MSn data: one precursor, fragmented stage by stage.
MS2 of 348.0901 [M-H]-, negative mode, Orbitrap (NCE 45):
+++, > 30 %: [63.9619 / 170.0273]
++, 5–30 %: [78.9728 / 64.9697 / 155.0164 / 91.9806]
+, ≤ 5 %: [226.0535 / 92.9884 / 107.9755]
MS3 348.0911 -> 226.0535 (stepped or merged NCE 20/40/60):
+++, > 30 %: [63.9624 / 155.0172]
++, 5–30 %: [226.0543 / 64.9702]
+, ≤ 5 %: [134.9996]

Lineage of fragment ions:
C17H18NO5S- -(C7H6O2)-> C10H12NO3S-
Question: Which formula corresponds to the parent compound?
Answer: C17H19NO5S
Question: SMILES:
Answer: C(c1ccccc1)S(=O)(=O)NCC(C)(O)c1ccc2c(c1)OCO2
